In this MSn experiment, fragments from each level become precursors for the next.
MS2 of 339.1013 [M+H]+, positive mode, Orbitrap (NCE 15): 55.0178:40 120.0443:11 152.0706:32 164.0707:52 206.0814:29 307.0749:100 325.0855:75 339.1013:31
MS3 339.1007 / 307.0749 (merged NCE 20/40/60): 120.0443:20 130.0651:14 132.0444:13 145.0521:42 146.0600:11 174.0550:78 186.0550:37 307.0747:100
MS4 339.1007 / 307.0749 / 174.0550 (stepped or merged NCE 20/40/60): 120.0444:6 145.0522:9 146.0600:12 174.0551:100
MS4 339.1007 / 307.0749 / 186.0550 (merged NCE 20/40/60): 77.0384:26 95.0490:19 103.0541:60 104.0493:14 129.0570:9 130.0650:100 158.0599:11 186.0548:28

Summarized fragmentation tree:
C15H19N2O5S+, minus CH4O gives C14H15N2O4S+, minus C4H7NO2S gives C10H8NO2+
C15H19N2O5S+, minus CH4O gives C14H15N2O4S+, minus C3H7NO2S gives C11H8NO2+
{"formula": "C15H18N2O5S", "smiles": "COC(=O)c1ccc(NC(=O)C2CN(S(=O)(=O)C3CC3)C2)cc1"}
